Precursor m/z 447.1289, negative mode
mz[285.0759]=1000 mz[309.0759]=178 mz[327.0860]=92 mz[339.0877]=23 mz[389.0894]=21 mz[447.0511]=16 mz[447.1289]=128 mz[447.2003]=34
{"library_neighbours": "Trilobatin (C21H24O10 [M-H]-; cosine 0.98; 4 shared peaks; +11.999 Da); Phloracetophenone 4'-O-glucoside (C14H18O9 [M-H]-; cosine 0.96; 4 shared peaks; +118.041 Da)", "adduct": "[M-H]-", "formula": "C22H24O10", "smiles": "C(O)C1OC(Oc2cc(O)c3c(c2)OC(c2ccc(OC)cc2)CC3=O)C(O)C(O)C1O", "name": "Isosakuranin", "instrument": "Orbitrap ID-X", "collision_energy": "20% (normalized)"}
